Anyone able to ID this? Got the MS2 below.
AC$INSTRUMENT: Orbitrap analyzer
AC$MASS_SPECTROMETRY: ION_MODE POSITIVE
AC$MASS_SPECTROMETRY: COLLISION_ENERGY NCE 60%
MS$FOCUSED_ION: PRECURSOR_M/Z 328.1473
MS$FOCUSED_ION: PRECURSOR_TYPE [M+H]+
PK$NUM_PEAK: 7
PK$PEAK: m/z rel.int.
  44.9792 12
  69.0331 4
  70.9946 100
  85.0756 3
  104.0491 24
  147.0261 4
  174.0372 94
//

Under [M+H]+, neutral M equals 328.1473 - 1.0073 = 327.1400 Da.
formula_candidates=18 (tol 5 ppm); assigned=C18H21N3OS; error=-1.6 ppm; rdbe=10
Fragments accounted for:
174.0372 C10H8NS+, loss of C8H14N2O
104.0491 C7H6N+, loss of C11H16N2OS
69.0331 C4H5O+, loss of C14H17N3S
Fragment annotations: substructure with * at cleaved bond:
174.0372 *Cc1csc(-c2ccccc2)n1
69.0331 *C(=O)C1CC1
Candidate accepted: O=C(C1CC1)N1CCN(Cc2csc(-c3ccccc3)n2)CC1, C18H21N3OS.
